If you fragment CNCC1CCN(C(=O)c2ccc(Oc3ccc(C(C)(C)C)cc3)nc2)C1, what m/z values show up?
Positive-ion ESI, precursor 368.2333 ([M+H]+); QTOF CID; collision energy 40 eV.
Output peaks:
254.1184 [1000] (C16H16NO2+); 198.0555 [76] (C12H8NO2+); 170.0606 [52] (C11H8NO+)
CCS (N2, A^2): 209.5
